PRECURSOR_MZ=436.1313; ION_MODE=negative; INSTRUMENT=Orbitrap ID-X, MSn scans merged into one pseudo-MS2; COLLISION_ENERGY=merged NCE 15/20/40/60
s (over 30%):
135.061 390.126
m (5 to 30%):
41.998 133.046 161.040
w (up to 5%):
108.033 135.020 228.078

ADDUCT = [M+HCOO]-
CANDIDATE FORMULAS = C15H26N3O5PS (0.0 ppm), C22H18FN3O3 (-0.3 ppm), C13H24ClF2N3O6 (+2.4 ppm); 64 CHNOPSFCl formulas within 5 ppm
FORMULA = C22H18FN3O3
NEUTRAL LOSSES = CH2O2 (formic acid from the adduct) to 390.126
DIAGNOSTIC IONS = 41.998 = cyanate
GROUPS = amide, benzene ring, pyridine, aryl fluoride
SMILES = c1(NC(=O)C2CC2c2ccc(F)cc2)ccc(Oc2cccc(C(N)=O)c2)nc1
NAME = 3-({5-[(1R,2R)-2-(4-fluorophenyl)cyclopropaneamido]pyridin-2-yl}oxy)benzamide
